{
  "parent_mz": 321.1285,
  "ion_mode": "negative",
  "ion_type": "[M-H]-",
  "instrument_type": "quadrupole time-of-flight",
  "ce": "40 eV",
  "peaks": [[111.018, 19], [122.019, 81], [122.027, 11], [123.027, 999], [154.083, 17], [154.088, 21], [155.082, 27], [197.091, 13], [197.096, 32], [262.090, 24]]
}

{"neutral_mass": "322.1351", "candidate_formulas": "C16H22N2O3S (+2.1 ppm), C17H15FN6 (+4.8 ppm), C12H22N2O8 (-5.7 ppm); 45 CHNOPSFCl formulas within 10 ppm", "formula": "C16H22N2O3S", "precursor_ion": "C16H21N2O3S-", "groups": "amide, thiophene", "smiles": "NC(=O)CC(NC(=O)c1sccc1C1CC1)C1CCOCC1", "name": "3-[(3-cyclopropylthiophen-2-yl)formamido]-3-(oxan-4-yl)propanamide"}
